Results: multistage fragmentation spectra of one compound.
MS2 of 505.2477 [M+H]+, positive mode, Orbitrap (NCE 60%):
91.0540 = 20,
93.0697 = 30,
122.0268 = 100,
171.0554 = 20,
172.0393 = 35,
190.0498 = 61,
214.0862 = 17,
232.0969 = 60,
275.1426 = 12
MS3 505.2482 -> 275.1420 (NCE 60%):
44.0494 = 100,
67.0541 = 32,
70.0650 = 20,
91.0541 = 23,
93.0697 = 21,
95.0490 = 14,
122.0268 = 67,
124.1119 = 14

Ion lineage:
C25H37N4O5S+ -(C13H14N2O2)-> C12H23N2O3S+
Composition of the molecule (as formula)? C25H36N4O5S. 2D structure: CC(C)n1c(=O)c(C(=O)NC2CC3CCC(C2)N3CC(O)CN(C)S(C)(=O)=O)cc2ccccc21. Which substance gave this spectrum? Velusetrag.
